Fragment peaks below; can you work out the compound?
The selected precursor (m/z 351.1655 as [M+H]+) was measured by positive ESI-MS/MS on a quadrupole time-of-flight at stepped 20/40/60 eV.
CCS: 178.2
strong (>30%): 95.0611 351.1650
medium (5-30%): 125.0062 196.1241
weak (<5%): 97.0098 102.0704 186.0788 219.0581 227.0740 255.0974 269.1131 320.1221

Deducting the [M+H]+ adduct from the precursor gives 351.1655 - 1.0073 = 350.1582 Da.
formula_candidates=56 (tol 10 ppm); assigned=C17H23FN4OS; error=+1.6 ppm; rdbe=8
Consistent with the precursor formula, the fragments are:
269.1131 C13H18FN2OS+, loss of C4H6N2
219.0581 C11H11N2OS+, loss of C6H13FN2
196.1241 C10H15FN3+, loss of C7H9NOS
125.0062 C6H5OS+, loss of C11H19FN4
Assigned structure n1ccc(CN2CC(F)CC2CN(C)C(=O)c2cscc2C)n1C; molecular formula C17H23FN4OS.
